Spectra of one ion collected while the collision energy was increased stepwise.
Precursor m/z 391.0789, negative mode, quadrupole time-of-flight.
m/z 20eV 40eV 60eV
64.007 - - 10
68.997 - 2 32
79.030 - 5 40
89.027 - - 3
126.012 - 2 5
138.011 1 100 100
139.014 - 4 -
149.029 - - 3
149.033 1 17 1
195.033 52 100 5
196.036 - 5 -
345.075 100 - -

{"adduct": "[M+HCOO]-", "fragments": "345.075 C14H13ClF3N4O-; 149.033 C5H4F3N2-; 79.030 C4H3N2-; 68.997 CF3-", "formula": "C14H14ClF3N4O", "smiles": "CNC(=O)c1ccc(Cl)c(NCc2cc(C(F)(F)F)nn2C)c1", "name": "4-chloro-N-methyl-3-({[1-methyl-3-(trifluoromethyl)-1H-pyrazol-5-yl]methyl}amino)benzamide"}
